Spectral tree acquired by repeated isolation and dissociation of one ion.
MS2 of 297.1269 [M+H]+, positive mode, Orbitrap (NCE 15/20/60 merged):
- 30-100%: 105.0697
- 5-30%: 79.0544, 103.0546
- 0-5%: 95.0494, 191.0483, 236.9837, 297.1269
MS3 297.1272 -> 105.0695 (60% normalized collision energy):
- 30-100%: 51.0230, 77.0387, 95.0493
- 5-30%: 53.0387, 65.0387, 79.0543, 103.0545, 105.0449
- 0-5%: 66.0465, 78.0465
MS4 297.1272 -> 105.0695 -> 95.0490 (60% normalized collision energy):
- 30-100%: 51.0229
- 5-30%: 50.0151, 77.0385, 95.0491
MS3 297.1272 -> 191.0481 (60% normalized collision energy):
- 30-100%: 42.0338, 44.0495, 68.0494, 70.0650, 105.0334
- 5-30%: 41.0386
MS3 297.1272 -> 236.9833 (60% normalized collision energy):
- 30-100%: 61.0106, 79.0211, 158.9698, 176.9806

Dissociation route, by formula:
C14H21N2O3S+ -(C6H12N2O3S)-> C8H9+
C14H21N2O3S+ -(C8H10)-> C6H11N2O3S+
What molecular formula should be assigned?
C14H20N2O3S
Identify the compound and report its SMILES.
Cc1ccccc1CN(C)C(=O)CN1CCCS1(=O)=O
